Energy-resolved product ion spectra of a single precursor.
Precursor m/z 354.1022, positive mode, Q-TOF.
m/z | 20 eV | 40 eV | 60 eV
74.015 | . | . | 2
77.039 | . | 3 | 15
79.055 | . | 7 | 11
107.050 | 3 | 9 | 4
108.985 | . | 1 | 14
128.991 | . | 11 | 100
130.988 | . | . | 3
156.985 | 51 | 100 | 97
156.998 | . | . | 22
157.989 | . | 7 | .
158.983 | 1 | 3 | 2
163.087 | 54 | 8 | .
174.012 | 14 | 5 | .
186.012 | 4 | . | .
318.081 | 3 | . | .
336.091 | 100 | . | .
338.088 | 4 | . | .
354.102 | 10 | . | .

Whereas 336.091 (C16H16ClFN3O2+) is the most intense fragment under gentle conditions, 128.991 (C6H3ClF+) prevails under harsh ones.
Ion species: [M+H]+
Deduce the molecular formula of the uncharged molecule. C16H17ClFN3O3
What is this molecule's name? 2-chloro-5-fluoro-N-{[(1R,2R,4S)-2-hydroxy-4-(3-methyl-1,2,4-oxadiazol-5-yl)cyclopentyl]methyl}benzamide
2D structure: Cc1noc(C2CC(O)C(CNC(=O)c3cc(F)ccc3Cl)C2)n1
